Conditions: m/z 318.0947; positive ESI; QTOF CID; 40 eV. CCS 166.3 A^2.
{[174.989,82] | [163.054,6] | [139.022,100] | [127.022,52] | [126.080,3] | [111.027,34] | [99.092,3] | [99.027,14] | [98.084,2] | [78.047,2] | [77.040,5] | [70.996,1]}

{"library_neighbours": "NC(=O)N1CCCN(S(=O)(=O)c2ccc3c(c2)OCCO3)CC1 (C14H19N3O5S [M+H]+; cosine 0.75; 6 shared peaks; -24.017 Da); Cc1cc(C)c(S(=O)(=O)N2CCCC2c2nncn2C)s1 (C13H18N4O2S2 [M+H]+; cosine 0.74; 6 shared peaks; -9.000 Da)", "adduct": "[M+H]+", "candidate_formulas": "C12H19N3O3S2 (+2.0 ppm), C11H16ClN5O4 (-5.2 ppm), C11H14F2N5O2P (+6.6 ppm); 56 CHNOPSFCl formulas within 10 ppm", "formula": "C12H19N3O3S2", "fragments": "174.989 C6H7O2S2+, 163.054 C5H11N2O2S+, 126.080 C6H10N2O+, 111.027 C6H7S+, 99.027 C5H7S+", "smiles": "O=C(N)N1CCCN(S(=O)(=O)c2sc(C)cc2C)CC1"}
